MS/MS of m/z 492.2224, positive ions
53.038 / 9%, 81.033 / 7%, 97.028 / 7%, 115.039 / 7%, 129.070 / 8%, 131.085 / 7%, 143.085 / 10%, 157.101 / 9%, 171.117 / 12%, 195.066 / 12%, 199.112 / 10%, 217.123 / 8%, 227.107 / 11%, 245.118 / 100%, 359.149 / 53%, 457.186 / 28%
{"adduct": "[M+NH4]+", "neutral_mass": "474.1890", "formula": "C25H30O9", "fragments": "457.186 C25H29O8+, 359.149 C20H23O6+, 245.118 C15H17O3+", "class": "Terpene lactones", "np_class": "Terpenoids; Sesquiterpenoids", "smiles": "CC1C(=O)CC2C(=C)CC(OC(=O)C(=CCO)COC(=O)C(C)=CCO)C3C(=C)C(=O)OC3C12", "main_family": "Asteraceae", "instrument": "Orbitrap ID-X", "collision_energy": "NCE 15/20/60 merged"}
